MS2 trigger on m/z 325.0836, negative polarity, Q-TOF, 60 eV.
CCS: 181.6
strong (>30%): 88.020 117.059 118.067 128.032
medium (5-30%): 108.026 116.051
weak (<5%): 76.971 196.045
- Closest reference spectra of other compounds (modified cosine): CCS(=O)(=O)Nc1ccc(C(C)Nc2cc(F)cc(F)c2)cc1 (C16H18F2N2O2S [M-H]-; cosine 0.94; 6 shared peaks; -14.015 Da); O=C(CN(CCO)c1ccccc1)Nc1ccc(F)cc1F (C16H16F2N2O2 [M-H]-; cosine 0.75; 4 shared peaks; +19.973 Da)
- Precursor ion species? [M-H]-
- So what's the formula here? C15H16F2N2O2S
- Fragment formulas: 128.032 C6H4F2N-; 118.067 C8H8N-; 116.051 C8H6N-
- Determine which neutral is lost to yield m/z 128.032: C9H11NO2S
- Structural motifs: aniline nitrogen, sulfonamide, benzene ring, aryl fluoride
- Write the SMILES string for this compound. CC(Nc1ccc(F)c(F)c1)c1ccc(NS(C)(=O)=O)cc1
